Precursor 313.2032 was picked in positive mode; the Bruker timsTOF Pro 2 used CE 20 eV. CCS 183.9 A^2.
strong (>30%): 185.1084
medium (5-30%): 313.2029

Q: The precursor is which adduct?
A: [M+H]+
Q: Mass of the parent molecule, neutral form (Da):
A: 312.1950
Q: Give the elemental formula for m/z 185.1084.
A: C12H13N2+
Q: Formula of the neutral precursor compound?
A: C18H24N4O
Q: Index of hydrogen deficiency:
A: 9
Q: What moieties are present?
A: amide, tertiary amine, benzene ring, pyrrolidine, pyrazole
Q: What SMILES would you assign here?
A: Cc1cc(C)n(-c2ccc(CN3CCC(CC(N)=O)C3)cc2)n1
